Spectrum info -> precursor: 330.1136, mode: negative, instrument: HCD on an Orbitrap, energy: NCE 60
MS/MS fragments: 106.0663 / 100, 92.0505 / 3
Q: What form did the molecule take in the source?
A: [M-H]-
Q: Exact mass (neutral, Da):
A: 331.1208
Q: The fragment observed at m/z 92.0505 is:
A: C6H6N-
Q: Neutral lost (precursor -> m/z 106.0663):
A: C14H8O3
Q: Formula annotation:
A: C21H17NO3
Q: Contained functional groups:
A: carboxylic acid, amide, benzene ring
Q: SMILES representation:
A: CN(C(=O)c1ccccc1-c1ccccc1C(=O)O)c1ccccc1
